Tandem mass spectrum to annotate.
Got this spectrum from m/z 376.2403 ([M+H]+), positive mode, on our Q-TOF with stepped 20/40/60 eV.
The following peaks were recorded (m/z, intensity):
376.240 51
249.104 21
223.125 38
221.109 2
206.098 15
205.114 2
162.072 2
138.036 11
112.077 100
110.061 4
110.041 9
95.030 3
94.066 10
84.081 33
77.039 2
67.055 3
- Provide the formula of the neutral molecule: C21H30FN3O2
- Best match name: N4-(3-fluorophenyl)-N1-[(4-methylcyclohexyl)methyl]piperidine-1,4-dicarboxamide
- Write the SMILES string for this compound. CC1CCC(CNC(=O)N2CCC(C(=O)Nc3cccc(F)c3)CC2)CC1
